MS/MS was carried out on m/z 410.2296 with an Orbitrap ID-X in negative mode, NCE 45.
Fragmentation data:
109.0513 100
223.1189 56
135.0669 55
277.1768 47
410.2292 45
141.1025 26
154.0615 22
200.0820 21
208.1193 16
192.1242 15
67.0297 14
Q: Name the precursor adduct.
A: [M-H]-
Q: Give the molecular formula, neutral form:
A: C21H29N7O2
Q: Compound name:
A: 4-AMINO-N-BENZYL-2-(4-{[(PROPAN-2-YL)CARBAMOYL]METHYL}PIPERAZIN-1-YL)PYRIMIDINE-5-CARBOXAMIDE
Q: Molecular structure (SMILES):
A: CC(C)NC(=O)CN1CCN(c2ncc(C(=O)NCc3ccccc3)c(N)n2)CC1
